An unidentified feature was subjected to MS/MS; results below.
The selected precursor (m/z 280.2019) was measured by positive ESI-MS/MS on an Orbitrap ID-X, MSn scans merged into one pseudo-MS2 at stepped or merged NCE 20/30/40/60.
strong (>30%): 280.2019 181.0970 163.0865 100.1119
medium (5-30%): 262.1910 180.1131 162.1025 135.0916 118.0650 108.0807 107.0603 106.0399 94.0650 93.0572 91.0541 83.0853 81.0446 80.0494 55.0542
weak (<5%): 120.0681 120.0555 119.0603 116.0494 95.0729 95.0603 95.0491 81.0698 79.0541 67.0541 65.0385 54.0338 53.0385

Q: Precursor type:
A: [M+H]+
Q: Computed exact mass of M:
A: 279.1947
Q: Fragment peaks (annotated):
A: 262.1910 C15H24N3O+; 163.0865 C9H11N2O+; 162.1025 C9H12N3+; 135.0916 C8H11N2+; 108.0807 C7H10N+; 100.1119 C6H14N+; 83.0853 C6H11+; 55.0542 C4H7+
Q: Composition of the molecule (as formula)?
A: C15H25N3O2
Q: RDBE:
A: 5
Q: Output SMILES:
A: CCC(C)C(CO)NC(=O)c1n[nH]c2c1CCCCC2
